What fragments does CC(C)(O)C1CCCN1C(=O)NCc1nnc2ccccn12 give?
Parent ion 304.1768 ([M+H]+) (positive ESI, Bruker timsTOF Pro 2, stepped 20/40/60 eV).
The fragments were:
```text
78.0344 [10]
112.1127 [45]
120.0567 [8]
130.1233 [50]
132.0565 [100]
175.0625 [78]
286.1663 [9]
304.1771 [12]
```
